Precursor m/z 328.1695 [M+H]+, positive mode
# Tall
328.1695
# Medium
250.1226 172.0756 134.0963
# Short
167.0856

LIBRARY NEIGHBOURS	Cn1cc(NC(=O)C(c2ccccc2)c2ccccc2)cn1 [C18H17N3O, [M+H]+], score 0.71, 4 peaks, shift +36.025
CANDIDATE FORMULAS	C23H21NO (-0.3 ppm), C12H26FN3O4S (-1.8 ppm), C11H24F2N5O2P (-4.1 ppm), C10H26ClN7OS (+4.3 ppm); 19 CHNOPSFCl formulas within 5 ppm
FORMULA	C23H21NO
PRECURSOR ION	C23H22NO+
FRAGMENTS	250.1226 C17H16NO+; 172.0756 C11H10NO+; 167.0856 C13H11+; 134.0963 C9H12N+
SMILES	O=C(C(c1ccccc1)c1ccccc1)N1CCCc2ccccc21
NAME	1-(diphenylacetyl)-1,2,3,4-tetrahydroquinoline
INSTRUMENT	Orbitrap ID-X
COLLISION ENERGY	NCE 20%
